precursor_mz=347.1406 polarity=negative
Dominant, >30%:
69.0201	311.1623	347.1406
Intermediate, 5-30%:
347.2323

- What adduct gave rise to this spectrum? [M+Cl]-
- Which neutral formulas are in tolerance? C14H29ClO5 (+2.7 ppm), C10H22F2N6O3 (-3.0 ppm), C16H20N6O (+4.3 ppm); 16 CHNOPSFCl formulas within 5 ppm
- Formula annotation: C16H20N6O
- Fragment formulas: 311.1623 C16H19N6O-; 69.0201 CHN4-
- In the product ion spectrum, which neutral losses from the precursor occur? ClH (hydrogen chloride) to 311.1623
- What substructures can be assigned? amide; benzene ring; indole
- Top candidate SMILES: CC(C)n1ccc2c(NC(=O)CCCn3cnnn3)cccc21
- Instrument: Orbitrap ID-X
- Which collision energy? NCE 15/20/60 merged
